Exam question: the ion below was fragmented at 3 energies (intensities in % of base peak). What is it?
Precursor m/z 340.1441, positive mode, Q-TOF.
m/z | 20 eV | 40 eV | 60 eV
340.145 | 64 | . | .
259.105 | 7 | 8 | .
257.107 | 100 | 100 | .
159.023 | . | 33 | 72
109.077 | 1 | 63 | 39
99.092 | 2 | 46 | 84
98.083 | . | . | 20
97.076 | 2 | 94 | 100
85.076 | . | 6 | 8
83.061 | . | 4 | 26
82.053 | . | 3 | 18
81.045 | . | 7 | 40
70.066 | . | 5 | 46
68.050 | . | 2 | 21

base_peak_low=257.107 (C10H17N4O2S+); base_peak_high=97.076 (C5H9N2+)
{"adduct": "[M+H]+", "formula": "C14H21N5O3S", "smiles": "N(CC#C)C(=O)CN1CCN(S(=O)(=O)c2cnn(CC)c2)CC1"}
